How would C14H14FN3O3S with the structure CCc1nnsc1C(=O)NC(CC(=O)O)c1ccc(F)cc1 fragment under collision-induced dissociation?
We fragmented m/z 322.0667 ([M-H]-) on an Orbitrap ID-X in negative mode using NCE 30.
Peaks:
large [> 30 %]: 41.9981; 85.0112. medium [5–30 %]: 68.0501; 128.0170; 165.0351. small [≤ 5 %]: 121.0454; 190.1031; 208.0406.
